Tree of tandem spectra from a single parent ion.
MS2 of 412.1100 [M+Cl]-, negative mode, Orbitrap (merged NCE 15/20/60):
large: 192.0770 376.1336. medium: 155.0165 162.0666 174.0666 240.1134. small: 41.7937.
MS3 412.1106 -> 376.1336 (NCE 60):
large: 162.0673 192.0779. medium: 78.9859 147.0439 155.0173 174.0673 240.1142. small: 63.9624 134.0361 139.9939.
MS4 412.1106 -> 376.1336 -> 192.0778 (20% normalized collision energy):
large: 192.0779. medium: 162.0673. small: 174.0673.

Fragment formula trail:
C18H23ClN3O4S- -(ClH)-> C18H22N3O4S- -(C9H12O2S)-> C9H10N3O2-
Which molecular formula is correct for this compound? C18H23N3O4S
Which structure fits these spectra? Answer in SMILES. CCc1ccc(S(C)(=O)=O)cc1C(=O)Nc1cc(C2CCOCC2)[nH]n1
